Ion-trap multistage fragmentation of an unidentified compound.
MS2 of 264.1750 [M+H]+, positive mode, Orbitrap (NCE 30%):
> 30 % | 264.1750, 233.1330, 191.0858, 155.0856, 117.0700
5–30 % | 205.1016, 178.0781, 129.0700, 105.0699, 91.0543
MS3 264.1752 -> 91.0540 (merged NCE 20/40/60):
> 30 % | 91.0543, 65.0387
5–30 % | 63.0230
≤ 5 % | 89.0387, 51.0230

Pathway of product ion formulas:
C19H22N+ -(C12H15N)-> C7H7+
- Best-fit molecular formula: C19H21N
- Structural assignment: CNCCCC1c2ccccc2C=Cc2ccccc21
- Name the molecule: protriptyline
